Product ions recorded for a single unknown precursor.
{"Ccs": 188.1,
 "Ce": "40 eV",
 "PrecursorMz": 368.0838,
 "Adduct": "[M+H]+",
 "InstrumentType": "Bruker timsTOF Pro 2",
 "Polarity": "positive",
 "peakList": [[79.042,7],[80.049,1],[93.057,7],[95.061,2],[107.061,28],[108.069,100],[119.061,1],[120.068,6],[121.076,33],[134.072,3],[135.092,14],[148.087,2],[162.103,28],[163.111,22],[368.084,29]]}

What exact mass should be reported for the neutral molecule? 367.0757. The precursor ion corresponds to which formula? C16H19ClN3O3S+. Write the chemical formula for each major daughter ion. 162.103 C9H12N3+; 135.092 C8H11N2+; 121.076 C7H9N2+; 108.069 C6H8N2+; 107.061 C6H7N2+. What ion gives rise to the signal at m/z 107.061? C6H7N2+. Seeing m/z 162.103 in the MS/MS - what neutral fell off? C7H7ClO3S. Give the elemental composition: C16H18ClN3O3S. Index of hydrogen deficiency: 9. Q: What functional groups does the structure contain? methoxy; aniline nitrogen; sulfonamide; benzene ring; pyridine; piperazine; aryl chloride. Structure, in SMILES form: COc1ccc(S(=O)(=O)N2CCN(c3ccncc3)CC2)cc1Cl.
